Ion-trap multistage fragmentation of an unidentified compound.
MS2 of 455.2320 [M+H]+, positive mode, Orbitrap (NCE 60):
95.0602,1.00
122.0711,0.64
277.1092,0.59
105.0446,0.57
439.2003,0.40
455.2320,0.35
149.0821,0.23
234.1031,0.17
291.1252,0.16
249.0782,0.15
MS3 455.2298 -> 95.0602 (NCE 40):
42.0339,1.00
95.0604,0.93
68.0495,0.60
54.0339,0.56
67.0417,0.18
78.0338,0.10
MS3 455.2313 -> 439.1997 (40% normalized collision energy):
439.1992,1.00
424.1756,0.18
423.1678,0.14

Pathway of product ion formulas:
C25H27N8O+ -(CH4)-> C24H23N8O+
1. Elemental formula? C25H26N8O
2. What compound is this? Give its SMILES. CCc1cc(C(N)=O)ccc1-n1nc(C(C)C)c2c(-n3cnc(-c4cnn(C)c4)c3)ccnc21
